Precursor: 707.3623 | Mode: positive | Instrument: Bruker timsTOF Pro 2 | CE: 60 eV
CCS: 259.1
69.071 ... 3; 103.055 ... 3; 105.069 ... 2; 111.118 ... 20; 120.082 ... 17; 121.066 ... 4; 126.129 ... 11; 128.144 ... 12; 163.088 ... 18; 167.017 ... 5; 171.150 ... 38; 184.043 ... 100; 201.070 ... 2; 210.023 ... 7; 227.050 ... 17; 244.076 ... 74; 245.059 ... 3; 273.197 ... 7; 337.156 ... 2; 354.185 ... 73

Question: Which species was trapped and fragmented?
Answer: [2M+H]+
Question: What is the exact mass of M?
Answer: 353.1773
Question: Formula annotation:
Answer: C17H27N3O3S
Question: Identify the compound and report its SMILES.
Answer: CC(NC(=O)NC1CCCCCCC1)c1cccc(S(N)(=O)=O)c1
